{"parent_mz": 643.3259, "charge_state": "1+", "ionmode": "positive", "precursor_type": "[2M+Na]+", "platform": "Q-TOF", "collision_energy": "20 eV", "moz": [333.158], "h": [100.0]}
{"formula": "C19H22N2O2", "fragments": "333.158 C19H22N2NaO2+"}
